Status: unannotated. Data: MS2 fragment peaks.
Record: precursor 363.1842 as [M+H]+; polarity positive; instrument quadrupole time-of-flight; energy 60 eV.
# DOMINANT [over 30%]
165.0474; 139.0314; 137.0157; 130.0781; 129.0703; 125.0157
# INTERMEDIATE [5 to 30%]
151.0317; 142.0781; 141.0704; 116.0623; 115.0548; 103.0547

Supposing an [M+H]+ ion, M works out to 363.1842 - 1.0073 = 362.1769 Da.
Of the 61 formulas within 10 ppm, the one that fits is C20H27ClN2O2 (+2.3 ppm, RDBE 8).
Candidate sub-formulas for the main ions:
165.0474 C10H10Cl+, loss of C10H18N2O2
139.0314 C8H8Cl+, loss of C12H20N2O2
137.0157 C8H6Cl+, loss of C12H22N2O2
130.0781 C10H10+, loss of C10H18ClN2O2
125.0157 C7H6Cl+, loss of C13H22N2O2; chlorobenzyl
It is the C20H27ClN2O2 compound drawn as O=C(N1CCCC2(CCNC2)C1)C1(c2ccc(Cl)cc2)CCOCC1.
